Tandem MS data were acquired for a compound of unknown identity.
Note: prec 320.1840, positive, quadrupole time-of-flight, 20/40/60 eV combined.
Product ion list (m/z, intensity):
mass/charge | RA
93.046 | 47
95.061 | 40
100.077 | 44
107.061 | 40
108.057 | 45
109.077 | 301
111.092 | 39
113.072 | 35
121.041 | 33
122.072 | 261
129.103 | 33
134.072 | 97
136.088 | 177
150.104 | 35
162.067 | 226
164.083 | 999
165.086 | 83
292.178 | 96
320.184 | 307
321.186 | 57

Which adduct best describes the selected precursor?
[M+H]+
What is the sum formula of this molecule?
C14H21N7O2
Structure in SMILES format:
Cc1c(C(=O)N2CC(O)C(N(C)C)C2)nnn1-c1ccn(C)n1
